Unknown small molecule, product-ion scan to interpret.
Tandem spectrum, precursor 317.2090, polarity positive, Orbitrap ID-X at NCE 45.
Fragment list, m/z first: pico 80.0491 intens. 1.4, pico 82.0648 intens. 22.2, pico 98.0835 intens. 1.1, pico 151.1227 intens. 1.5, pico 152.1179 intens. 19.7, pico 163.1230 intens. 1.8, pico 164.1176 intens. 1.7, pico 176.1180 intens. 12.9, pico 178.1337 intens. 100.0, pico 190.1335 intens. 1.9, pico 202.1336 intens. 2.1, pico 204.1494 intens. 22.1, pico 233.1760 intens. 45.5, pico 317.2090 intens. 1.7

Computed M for [M+H]+: 317.2090 - 1.0073 = 316.2017
9 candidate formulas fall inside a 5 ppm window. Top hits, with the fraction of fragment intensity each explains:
C8H26ClFN10 +0.9 ppm, 45%
C16H24N6O +1.8 ppm, 100%
C13H25FN6O2 -1.8 ppm, 64%
C14H29N4O2P -3.4 ppm, 64%
C16H24N6O was retained as the molecular formula: +1.8 ppm, RDBE 8, best fragment agreement.
Going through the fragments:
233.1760 C13H21N4+, loss of C3H4N2O
204.1494 C12H18N3+, loss of C4H7N3O
178.1337 C10H16N3+, loss of C6H9N3O
176.1180 C10H14N3+, loss of C6H11N3O
152.1179 C8H14N3+, loss of C8H11N3O
82.0648 C5H8N+, loss of C11H17N5O
Structural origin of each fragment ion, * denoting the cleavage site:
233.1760 *CN1CCN(c2nc(C)nc(C)c2CC)CC1
204.1494 *CCN(CC*)c1nc(C)nc(C)c1CC
152.1179 *N(*)c1nc(C)nc(C)c1CC
The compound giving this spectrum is 5-ethyl-2,4-dimethyl-6-{4-[(5-methyl-1,3,4-oxadiazol-2-yl)methyl]piperazin-1-yl}pyrimidine, C16H24N6O, SMILES CCc1c(C)nc(C)nc1N1CCN(Cc2nnc(C)o2)CC1.
